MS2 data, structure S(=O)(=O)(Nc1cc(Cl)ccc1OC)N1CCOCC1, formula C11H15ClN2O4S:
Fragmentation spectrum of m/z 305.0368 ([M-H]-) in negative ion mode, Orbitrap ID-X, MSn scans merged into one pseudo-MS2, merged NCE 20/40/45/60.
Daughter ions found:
S >30%: [140.9982 305.0367 [C11H14ClN2O4S-]]
M 5-30%: [79.9573 [O3S-] 94.9806 96.9600 [HO4S-] 126.0112 [C6H5ClN-] 148.0099 154.0059 [C7H5ClNO-] 163.0332]
W <5%: [63.9618 [O2S-] 117.0458 290.0126 [C10H11ClN2O4S-]]
